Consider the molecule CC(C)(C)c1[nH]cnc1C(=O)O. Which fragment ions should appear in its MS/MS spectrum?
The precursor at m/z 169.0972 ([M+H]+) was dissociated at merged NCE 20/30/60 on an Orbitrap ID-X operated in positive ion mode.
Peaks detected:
mz 169.0971 intens 1.00 <C8H13N2O2+>
mz 108.0678 intens 0.29 <C6H8N2+>
mz 151.0865 intens 0.11 <C8H11N2O+>
mz 93.0443 intens 0.10 <C5H5N2+>
mz 95.0236 intens 0.09 <C4H3N2O+>
mz 57.0696 intens 0.06 <C4H9+>
mz 113.0342 intens 0.06 <C4H5N2O2+>
mz 136.0628 intens 0.04 <C7H8N2O+>
mz 68.0127 intens 0.04
mz 154.0733 intens 0.03 <C7H10N2O2+>
mz 127.0499 intens 0.03
mz 68.0365 intens 0.02 <C3H4N2+>
